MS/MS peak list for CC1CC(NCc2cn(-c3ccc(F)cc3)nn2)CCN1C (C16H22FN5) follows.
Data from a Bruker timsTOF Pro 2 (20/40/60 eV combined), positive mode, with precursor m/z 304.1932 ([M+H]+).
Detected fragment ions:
304.194  100
98.097  96
112.112  84
84.081  41
150.072  32
110.097  23
276.187  14
70.066  14
148.056  12
191.098  11
80.050  9
122.040  9
135.048  8
95.029  8
Collision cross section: 174.3
